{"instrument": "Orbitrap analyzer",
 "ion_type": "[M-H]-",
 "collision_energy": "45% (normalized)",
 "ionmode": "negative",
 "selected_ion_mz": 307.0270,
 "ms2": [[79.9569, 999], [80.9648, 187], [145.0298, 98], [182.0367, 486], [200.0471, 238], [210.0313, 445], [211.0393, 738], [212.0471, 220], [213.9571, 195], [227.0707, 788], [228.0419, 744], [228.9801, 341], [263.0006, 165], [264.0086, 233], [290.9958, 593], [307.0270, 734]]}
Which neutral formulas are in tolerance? C15H13FO2S2 (+0.6 ppm), C8H10F5N2O3P (-2.1 ppm), C14H9FO7 (+3.4 ppm), C14H12O6S (-3.8 ppm), C12H6F2N4O4 (-4.7 ppm); 46 CHNOPSFCl formulas within 5 ppm. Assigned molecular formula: C14H12O6S. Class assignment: Benzenoids > Benzene and substituted derivatives > Benzophenones. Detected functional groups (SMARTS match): ketone; phenol; methoxy; sulfonic acid; benzene ring. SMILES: O=S(=O)(O)c1cc(C(=O)c2ccccc2)c(O)cc1OC. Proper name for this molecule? Sulisobenzone.
